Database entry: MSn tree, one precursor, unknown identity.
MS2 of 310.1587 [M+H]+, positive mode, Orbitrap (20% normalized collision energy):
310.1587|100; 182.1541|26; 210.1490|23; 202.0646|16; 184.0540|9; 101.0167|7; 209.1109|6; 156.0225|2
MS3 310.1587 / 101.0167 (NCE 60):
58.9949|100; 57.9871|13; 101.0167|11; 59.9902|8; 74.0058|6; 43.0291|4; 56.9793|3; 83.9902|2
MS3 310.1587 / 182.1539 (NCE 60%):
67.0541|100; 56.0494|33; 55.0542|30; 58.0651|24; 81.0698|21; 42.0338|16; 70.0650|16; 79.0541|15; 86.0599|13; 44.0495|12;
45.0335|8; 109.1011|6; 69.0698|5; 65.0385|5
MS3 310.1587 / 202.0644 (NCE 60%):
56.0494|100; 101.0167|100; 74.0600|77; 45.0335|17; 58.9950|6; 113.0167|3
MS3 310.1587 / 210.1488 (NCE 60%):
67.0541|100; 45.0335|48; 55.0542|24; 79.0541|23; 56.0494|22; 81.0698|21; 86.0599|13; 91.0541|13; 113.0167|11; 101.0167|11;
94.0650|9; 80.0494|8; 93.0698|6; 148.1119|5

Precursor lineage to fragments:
C15H24N3O2S+, minus C12H19NO2 gives C3H5N2S+
C15H24N3O2S+, minus C4H4N2OS gives C11H20NO+
C15H24N3O2S+, minus C8H12 gives C7H12N3O2S+
C15H24N3O2S+, minus C3H4N2S gives C12H20NO2+
Formula	C15H23N3O2S
Smiles	C(C(=O)Nc1nccs1)N1CCOC2(CCCCCC2)C1
